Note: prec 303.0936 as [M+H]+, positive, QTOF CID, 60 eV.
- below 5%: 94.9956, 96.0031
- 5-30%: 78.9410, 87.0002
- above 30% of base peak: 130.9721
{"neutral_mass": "302.0856", "precursor_ion": "C13H20ClN2O2S+", "fragments": "130.9721 C5H4ClS+, 94.9956 C5H3S+", "formula": "C13H19ClN2O2S", "rdbe": "5", "groups": "amide, secondary amine, morpholine, thiophene, aryl chloride", "smiles": "CCC(NCc1sccc1Cl)C(=O)N1CCOCC1"}
